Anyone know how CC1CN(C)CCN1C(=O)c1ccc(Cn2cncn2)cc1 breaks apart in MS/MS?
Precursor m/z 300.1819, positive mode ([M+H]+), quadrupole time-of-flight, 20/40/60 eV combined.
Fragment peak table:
M/Z;rel. int.
77.040;3
89.040;30
104.051;12
105.036;9
113.109;6
116.050;3
131.061;9
158.072;8
162.092;2
186.067;100
231.150;21
243.125;2
300.183;30
CCS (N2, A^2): 183.1
